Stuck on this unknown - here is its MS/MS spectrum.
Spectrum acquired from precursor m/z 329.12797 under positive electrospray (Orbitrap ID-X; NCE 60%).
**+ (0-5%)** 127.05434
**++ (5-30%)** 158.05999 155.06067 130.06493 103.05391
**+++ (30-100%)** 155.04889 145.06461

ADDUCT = [M+H]+
FORMULA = C21H16N2O2
GROUPS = amide; benzene ring; pyridine; furan
SMILES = c1ccc(-c2cncc(CNC(=O)c3cccc4ccccc34)c2)o1
